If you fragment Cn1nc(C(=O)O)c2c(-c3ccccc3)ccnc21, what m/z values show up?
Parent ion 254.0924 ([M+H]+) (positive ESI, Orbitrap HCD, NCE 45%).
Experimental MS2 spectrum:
strong (>30%): 179.0606 [C12H7N2+] 181.0762 183.0918 195.0793 208.0870 [C13H10N3+] 210.1027 [C13H12N3+] 236.0820 [C14H10N3O+] 254.0926 [C14H12N3O2+]
